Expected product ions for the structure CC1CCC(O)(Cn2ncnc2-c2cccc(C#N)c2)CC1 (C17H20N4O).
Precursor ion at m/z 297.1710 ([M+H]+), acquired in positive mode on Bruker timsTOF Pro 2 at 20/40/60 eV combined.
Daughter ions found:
171.067=999 = C9H7N4+,
297.172=444 = C17H21N4O+,
129.045=135 = C8H5N2+,
102.034=69 = C7H4N+,
144.056=68 = C8H6N3+,
67.054=31 = C5H7+,
109.102=30 = C8H13+,
117.045=24,
116.050=21
